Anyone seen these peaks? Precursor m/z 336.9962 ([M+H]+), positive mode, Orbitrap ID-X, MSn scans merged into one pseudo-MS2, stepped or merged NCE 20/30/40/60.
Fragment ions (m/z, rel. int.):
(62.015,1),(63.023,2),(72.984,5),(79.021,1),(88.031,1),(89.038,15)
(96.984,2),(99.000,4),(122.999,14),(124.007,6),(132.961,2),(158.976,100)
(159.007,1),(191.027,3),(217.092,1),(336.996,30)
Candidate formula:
C15H10Cl2N2OS
Structure, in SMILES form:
O=c1ccc(-c2cccs2)nn1Cc1ccc(Cl)c(Cl)c1
